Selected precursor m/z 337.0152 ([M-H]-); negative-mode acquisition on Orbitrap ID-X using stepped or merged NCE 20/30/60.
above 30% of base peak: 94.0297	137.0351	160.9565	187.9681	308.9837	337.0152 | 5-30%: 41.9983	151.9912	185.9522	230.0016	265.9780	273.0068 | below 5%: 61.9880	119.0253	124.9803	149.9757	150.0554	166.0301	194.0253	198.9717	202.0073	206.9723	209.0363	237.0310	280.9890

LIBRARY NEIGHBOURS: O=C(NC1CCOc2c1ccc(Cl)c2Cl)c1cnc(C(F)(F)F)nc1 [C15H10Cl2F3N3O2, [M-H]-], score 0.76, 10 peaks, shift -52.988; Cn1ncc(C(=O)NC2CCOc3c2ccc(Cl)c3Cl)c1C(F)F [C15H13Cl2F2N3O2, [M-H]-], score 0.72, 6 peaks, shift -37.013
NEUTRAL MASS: 338.0225
FORMULA: C15H12Cl2N2O3
NEUTRAL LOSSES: C2H4 (ethylene) to 308.9837
SMILES: O=C(NC1CCOc2c1ccc(Cl)c2Cl)c1cccc(=O)[nH]1
